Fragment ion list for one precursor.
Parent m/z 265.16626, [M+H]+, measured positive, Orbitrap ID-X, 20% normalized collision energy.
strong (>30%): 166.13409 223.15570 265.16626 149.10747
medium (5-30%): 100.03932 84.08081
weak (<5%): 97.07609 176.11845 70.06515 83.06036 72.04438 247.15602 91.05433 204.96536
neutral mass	264.1586
precursor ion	C13H21N4O2+
fragments	223.15570 C11H19N4O+; 166.13409 C9H16N3+; 149.10747 C9H13N2+; 100.03932 C4H6NO2+; 84.08081 C5H10N+
neutral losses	C2H2O (ketene) to 223.15570
diagnostic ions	84.08081 = tetrahydropyridinium (piperidine type)
formula	C13H20N4O2
rdbe	6
groups	amide; piperidine; pyrazole
smiles	N(CC(=O)N1CCCCC1c1ccnn1C)C(C)=O
name	N-{2-[2-(1-methyl-1H-pyrazol-5-yl)piperidin-1-yl]-2-oxoethyl}acetamide
